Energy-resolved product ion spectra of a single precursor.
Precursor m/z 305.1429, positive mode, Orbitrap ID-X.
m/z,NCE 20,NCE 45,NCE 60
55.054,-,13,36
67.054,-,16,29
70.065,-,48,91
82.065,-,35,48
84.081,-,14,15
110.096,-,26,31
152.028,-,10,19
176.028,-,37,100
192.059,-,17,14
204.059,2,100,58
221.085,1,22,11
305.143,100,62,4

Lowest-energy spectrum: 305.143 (C15H21N4OS+) on top. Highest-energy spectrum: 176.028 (C8H6N3S+) on top.
Adduct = [M+H]+
Fragments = 221.085 C10H13N4S+, 204.059 C10H10N3S+, 192.059 C9H10N3S+, 176.028 C8H6N3S+, 152.028 C6H6N3S+, 110.096 C7H12N+, 84.081 C5H10N+, 82.065 C5H8N+
Formula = C15H20N4OS
Smiles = c1nc(NC2CCN(C3CCOCC3)C2)c2sccc2n1
